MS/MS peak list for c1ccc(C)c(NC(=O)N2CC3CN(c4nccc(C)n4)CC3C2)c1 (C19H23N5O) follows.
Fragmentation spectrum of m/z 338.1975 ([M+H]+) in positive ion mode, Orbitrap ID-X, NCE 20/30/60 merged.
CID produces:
INTENSE (above 30% of base peak) | 338.197 [C19H24N5O+]	231.124 [C12H15N4O+]	172.087 [C10H10N3+]	136.087 [C7H10N3+]
MODERATE (5-30%) | 205.145 [C11H17N4+]	160.087 [C9H10N3+]	44.049 [C2H6N+]
